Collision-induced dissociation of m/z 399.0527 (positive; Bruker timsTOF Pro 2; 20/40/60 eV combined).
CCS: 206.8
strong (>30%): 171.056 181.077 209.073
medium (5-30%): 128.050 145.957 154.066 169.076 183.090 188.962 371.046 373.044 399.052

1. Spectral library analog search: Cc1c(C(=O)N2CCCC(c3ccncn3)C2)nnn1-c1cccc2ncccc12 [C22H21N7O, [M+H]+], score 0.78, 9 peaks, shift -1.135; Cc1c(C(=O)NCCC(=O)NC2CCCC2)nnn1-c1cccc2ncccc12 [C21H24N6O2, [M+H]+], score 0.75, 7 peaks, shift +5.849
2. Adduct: [M+H]+
3. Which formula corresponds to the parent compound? C18H12Cl2N6O
4. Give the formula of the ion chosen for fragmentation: C18H13Cl2N6O+
5. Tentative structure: Cc1c(C(=O)Nc2cc(Cl)c(Cl)cn2)nnn1-c1cccc2cnccc12
